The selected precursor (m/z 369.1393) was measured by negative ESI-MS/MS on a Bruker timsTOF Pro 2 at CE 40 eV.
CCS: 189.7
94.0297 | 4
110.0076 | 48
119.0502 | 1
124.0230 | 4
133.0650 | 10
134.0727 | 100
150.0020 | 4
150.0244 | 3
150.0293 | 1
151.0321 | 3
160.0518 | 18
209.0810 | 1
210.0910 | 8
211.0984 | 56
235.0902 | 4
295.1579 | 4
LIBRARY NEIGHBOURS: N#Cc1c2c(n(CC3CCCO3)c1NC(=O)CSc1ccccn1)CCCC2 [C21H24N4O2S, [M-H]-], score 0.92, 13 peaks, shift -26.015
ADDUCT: [M-H]-
NEUTRAL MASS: 370.1463
FORMULA: C19H22N4O2S
PRECURSOR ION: C19H21N4O2S-
SMILES: Cc1c(C#N)c(NC(=O)CSc2ccccn2)n(CC2CCCO2)c1C
